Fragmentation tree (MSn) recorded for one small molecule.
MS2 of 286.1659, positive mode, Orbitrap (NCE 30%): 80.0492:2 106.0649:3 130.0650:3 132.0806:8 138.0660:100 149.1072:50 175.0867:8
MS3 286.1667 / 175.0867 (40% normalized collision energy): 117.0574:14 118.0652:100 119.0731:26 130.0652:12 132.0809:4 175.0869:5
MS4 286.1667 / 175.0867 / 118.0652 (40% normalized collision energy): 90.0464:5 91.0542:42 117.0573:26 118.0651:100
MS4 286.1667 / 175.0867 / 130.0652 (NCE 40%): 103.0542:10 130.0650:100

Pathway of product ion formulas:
C15H20N5O+, minus C5H9N3 gives C10H11N2O+, minus C2H3NO gives C8H8N+
C15H20N5O+, minus C5H9N3 gives C10H11N2O+, minus CH3NO gives C9H8N+
1. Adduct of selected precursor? [M+H]+
2. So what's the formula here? C15H19N5O
3. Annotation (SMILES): Cc1cc(NC(=O)N2CCCC2c2cccnc2)n(C)n1
